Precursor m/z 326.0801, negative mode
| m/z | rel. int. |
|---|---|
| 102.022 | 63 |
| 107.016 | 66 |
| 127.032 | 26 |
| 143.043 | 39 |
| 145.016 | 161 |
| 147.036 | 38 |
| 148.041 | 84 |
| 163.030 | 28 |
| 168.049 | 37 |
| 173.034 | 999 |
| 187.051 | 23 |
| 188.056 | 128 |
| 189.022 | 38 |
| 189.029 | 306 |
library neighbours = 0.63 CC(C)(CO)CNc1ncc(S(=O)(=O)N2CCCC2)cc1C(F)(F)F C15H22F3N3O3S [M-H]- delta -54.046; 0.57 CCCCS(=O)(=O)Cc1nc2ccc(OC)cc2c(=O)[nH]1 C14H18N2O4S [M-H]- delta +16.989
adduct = [M-H]-
neutral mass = 327.0864
candidate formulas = C8H18ClN7O3S (-2.0 ppm), C9H10F5N7O (+2.1 ppm), C11H16F3N3O3S (+2.8 ppm), C13H17N3O5S (-4.6 ppm); 68 CHNOPSFCl formulas within 10 ppm
formula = C11H16F3N3O3S
precursor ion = C11H15F3N3O3S-
smiles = FC(F)(F)c1cc(S(=O)(=O)N(C)CCO)cnc1NCC
instrument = Bruker timsTOF Pro 2
collision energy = 60 eV
ccs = 167.3
